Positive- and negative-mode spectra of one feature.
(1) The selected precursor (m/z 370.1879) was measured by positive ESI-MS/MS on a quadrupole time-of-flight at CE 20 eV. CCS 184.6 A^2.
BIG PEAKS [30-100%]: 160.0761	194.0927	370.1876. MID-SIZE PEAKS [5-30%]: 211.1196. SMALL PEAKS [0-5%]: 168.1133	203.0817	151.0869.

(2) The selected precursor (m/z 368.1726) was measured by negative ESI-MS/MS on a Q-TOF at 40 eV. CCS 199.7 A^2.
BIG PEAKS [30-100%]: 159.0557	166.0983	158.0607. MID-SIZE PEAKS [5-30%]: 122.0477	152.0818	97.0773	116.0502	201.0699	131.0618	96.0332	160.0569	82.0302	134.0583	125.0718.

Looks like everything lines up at 369.1806 from 370.1879 as [M+H]+, 369.1799 from 368.1726 as [M-H]- neutral.
1. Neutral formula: C19H23N5O3
2. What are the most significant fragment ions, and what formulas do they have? from the [M+H]+ precursor, 211.1196 C9H15N4O2+; 203.0817 C11H11N2O2+; 194.0927 C9H12N3O2+; 168.1133 C8H14N3O+; 160.0761 C10H10NO+
3. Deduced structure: N(C(=O)N1CCC(c2nc(C)no2)CC1)C1CC(=O)N(c2ccccc2)C1
4. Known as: 4-(3-methyl-1,2,4-oxadiazol-5-yl)-N-(5-oxo-1-phenylpyrrolidin-3-yl)piperidine-1-carboxamide
